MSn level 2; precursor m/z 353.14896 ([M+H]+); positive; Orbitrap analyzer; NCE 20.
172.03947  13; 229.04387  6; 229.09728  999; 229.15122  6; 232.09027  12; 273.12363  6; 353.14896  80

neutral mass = 352.1423
formula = C20H20N2O4
precursor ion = C20H21N2O4+
fragments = 229.09728 C13H13N2O2+
smiles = COc1ccccc1OCCN(C)C(=O)c1cc(=O)[nH]c2ccccc12
